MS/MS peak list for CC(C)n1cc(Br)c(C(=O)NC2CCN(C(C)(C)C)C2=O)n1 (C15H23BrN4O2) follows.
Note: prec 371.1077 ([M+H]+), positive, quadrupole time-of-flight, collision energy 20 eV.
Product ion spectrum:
84.0451 <3> <C4H6NO+>
214.9821 <11> <C7H8BrN2O+>
269.0402 <5> <C10H14BrN4+>
297.0356 <47> <C11H14BrN4O+>
315.0460 <100> <C11H16BrN4O2+>
353.0984 <19> <C15H22BrN4O+>
371.1087 <80> <C15H24BrN4O2+>
Ion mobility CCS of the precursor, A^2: 185.3
